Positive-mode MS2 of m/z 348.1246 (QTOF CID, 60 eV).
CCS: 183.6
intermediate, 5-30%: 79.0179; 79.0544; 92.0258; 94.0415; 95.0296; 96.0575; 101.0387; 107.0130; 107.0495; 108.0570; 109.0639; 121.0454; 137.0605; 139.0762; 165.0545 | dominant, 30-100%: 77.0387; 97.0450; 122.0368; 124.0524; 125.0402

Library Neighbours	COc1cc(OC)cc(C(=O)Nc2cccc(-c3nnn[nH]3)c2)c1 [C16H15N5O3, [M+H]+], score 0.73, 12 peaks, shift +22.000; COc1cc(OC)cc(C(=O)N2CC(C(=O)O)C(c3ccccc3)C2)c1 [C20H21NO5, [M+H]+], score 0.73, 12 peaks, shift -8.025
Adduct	[M+H]+
Candidate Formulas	C18H18FNO5 (+1.2 ppm), C13H19ClFN5O3 (+3.7 ppm), C13H21N3O6S (+6.4 ppm); 77 CHNOPSFCl formulas within 10 ppm
Formula	C18H18FNO5
Fragments	122.0368 C7H6O2+; 97.0450 C6H6F+; 77.0387 C6H5+
Smiles	COc1cc(OC)cc(C(=O)NC(CC(=O)O)c2ccc(F)cc2)c1
